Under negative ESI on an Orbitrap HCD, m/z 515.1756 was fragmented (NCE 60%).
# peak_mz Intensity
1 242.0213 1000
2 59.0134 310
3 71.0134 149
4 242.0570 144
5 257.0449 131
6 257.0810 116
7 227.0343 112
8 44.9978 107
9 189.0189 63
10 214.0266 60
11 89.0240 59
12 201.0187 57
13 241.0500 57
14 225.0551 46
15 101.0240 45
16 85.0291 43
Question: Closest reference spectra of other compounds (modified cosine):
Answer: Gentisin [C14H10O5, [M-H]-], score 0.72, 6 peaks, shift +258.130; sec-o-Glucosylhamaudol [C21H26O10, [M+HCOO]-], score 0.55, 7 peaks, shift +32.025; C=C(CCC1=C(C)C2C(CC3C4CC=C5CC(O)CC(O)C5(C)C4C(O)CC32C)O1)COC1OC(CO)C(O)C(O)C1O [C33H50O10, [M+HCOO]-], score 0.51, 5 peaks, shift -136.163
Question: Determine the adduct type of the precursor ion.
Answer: [M+HCOO]-
Question: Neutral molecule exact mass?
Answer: 470.1788
Question: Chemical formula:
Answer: C22H30O11
Question: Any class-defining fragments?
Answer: 59.0134 = acetate or sugar cross-ring ion
Question: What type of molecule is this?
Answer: Fatty Acyls / Fatty acyl glycosides
Question: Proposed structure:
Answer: COc1cc2oc(=O)ccc2c(OC)c1CC(O)C(C)(C)OC1OC(CO)C(O)C(O)C1O
Question: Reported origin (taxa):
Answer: Toddalia asiatica
